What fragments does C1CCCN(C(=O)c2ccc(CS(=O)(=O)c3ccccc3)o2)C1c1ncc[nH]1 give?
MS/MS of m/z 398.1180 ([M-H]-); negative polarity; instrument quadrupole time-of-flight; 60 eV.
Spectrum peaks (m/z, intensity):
s, 30-100%: 77.0404 [C6H5-] 141.0020 [C6H5O2S-]. m, 5-30%: 63.9636 [O2S-] 93.0349 [C6H5O-].
CCS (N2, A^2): 186.5
